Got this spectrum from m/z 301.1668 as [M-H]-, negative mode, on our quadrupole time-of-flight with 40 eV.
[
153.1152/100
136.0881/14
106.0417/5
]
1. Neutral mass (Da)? 302.1743
2. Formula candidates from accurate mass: C16H22N4O2 (-0.7 ppm), C14H27N2O3P (-6.1 ppm), C8H23FN6O5 (+8.9 ppm); 18 CHNOPSFCl formulas within 10 ppm
3. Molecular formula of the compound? C16H22N4O2
4. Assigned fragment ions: 153.1152 C7H13N4-, 136.0881 C7H10N3-
5. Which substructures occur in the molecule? amide; methoxy; benzene ring
6. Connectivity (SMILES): COc1ccccc1CC(=O)NC(c1nnc(C)[nH]1)C(C)C
